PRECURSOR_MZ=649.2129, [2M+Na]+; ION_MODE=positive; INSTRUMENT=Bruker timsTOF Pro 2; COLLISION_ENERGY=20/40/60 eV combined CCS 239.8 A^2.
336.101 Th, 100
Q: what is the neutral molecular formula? C18H16FNO3. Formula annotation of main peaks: 336.101 C18H16FNNaO3+.
